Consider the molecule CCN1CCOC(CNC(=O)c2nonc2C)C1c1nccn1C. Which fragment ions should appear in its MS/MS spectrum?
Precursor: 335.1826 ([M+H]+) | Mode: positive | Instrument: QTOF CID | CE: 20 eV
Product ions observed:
S [over 30%]: 126.0918, 253.1301
M [5 to 30%]: 83.0602, 335.1834
Collision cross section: 176.5
